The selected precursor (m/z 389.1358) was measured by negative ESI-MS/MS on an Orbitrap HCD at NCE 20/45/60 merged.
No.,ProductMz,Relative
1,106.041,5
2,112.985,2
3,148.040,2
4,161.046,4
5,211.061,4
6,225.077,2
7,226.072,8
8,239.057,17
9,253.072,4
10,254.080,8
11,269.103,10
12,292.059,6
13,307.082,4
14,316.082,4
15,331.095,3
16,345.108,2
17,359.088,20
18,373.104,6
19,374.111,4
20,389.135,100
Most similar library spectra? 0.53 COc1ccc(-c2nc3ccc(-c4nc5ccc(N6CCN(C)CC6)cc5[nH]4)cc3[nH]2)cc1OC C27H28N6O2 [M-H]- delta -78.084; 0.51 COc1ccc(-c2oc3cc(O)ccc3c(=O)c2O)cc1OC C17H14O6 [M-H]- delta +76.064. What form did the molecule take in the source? [M-H]-. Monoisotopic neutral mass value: 390.1440. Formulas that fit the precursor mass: C10H24F2N8O2S2 (-0.2 ppm), C20H18N6O3 (-2.5 ppm), C13H23F4N4O3P (-3.4 ppm); 69 CHNOPSFCl formulas within 5 ppm. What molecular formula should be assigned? C20H18N6O3. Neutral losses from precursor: CH3 (a methyl radical) to 374.111. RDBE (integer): 15. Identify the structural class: Pyrimidines and pyrimidine derivatives. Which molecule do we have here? BAY 61-3606. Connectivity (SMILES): COc1ccc(-c2cc3nccn3c(Nc3ncccc3C(N)=O)n2)cc1OC.
